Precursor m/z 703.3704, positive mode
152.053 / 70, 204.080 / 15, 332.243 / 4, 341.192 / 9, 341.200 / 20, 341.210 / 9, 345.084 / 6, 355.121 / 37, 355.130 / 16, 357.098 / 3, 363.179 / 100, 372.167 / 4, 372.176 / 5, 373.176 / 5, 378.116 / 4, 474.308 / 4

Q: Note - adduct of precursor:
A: [2M+Na]+
Q: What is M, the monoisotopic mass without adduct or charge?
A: 340.1899
Q: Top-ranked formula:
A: C19H24N4O2
Q: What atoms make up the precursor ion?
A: C38H48N8NaO4+
Q: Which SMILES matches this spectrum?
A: COc1ccccc1C1CC1NC(=O)NCc1ccnc(N(C)C)c1
Q: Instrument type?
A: Bruker timsTOF Pro 2
Q: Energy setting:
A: stepped 20/40/60 eV
Q: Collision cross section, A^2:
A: 264.1
